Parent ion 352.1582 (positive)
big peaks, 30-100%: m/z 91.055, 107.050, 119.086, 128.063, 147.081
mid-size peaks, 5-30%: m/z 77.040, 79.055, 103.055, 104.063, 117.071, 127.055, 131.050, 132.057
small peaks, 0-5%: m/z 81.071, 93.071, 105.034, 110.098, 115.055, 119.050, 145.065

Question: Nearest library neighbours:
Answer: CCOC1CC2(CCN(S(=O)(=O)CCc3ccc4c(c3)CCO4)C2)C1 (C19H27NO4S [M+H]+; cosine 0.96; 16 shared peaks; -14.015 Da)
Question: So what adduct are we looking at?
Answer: [M+H]+
Question: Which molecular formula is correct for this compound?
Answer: C18H25NO4S
Question: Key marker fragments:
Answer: 107.050 = hydroxybenzyl; 91.055 = benzyl/tropylium; 77.040 = phenyl
Question: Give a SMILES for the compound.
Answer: O=S(=O)(CCc1ccc2c(c1)CCO2)N1CCOCC2(CCC2)C1
Question: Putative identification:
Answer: 9-[2-(2,3-dihydro-1-benzofuran-5-yl)ethanesulfonyl]-6-oxa-9-azaspiro[3.6]decane
Question: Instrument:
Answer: Bruker timsTOF Pro 2
Question: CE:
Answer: 60 eV
Question: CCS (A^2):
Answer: 171.3
